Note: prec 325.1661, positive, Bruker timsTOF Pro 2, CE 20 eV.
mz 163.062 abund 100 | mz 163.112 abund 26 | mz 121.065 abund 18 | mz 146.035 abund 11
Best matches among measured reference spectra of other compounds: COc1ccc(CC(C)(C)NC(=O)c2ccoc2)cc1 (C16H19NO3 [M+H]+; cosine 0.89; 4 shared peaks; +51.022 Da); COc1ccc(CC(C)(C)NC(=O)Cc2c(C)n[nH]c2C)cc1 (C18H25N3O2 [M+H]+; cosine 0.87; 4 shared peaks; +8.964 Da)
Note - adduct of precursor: [M+H]+
State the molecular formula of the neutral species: C18H20N4O2
What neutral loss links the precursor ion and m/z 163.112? C7H6N4O
Resolved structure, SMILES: C(c1ccccc1OC)C(C)(C)NC(=O)c1cn2cccnc2n1
